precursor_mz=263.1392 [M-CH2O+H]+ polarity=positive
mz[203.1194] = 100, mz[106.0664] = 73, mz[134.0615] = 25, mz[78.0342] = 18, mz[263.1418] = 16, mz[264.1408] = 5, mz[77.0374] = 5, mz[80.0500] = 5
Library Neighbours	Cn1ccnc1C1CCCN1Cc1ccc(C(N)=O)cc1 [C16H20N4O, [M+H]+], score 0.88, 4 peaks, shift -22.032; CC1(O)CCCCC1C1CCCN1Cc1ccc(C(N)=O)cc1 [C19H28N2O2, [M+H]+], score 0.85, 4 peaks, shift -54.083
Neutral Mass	292.1423
Candidate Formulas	C15H20N2O4 (+0.6 ppm), C9H21N6O3P (+4.2 ppm), C6H19F3N8S (+6.6 ppm); 23 CHNOPSFCl formulas within 10 ppm
Formula	C15H20N2O4
Rdbe	7
Smiles	CCc1cccnc1C(=O)N1CCCC1(COC)C(=O)O
Instrument	Bruker timsTOF Pro 2
Collision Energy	stepped 20/40/60 eV
Ccs	156.5
